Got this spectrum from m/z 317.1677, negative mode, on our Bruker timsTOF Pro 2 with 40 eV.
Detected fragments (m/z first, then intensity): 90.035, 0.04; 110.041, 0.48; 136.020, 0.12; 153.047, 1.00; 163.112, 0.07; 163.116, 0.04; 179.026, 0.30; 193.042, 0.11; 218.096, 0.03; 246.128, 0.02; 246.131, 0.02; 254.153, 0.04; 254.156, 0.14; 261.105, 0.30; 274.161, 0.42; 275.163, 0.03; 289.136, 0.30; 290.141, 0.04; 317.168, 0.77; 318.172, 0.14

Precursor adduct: [M-H]-. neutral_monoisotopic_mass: 318.1744. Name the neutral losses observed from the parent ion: C2H4 (ethylene) to 289.136; CHNO (isocyanic acid) to 274.161. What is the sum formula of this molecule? C18H23FN2O2. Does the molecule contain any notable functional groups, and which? amide; benzene ring; aryl fluoride. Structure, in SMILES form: NC(=O)c1cc(NC(=O)CC(C2CCC2)C2CCC2)ccc1F.
